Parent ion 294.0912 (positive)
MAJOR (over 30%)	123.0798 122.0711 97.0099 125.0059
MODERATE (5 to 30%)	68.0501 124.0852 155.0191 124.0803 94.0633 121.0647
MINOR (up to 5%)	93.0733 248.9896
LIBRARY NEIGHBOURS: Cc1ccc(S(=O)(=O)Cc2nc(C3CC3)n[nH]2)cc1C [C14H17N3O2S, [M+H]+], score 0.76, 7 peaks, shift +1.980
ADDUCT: [M+H]+
NEUTRAL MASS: 293.0834
CANDIDATE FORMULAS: C13H15N3O3S (+1.7 ppm), C10H19ClF3NOS (+3.8 ppm), C9H19F3NO2PS (+4.4 ppm), C7H18Cl2FN5O2 (+6.0 ppm), C15H16ClNO3 (+7.0 ppm); 43 CHNOPSFCl formulas within 10 ppm
FORMULA: C13H15N3O3S
FRAGMENTS: 125.0059 C6H5OS+; 122.0711 C6H8N3+; 97.0099 C5H5S+
SMILES: COc1ccccc1S(=O)(=O)Cc1nc(C2CC2)n[nH]1
INSTRUMENT: Bruker timsTOF Pro 2
COLLISION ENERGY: 40 eV
CCS: 166.1
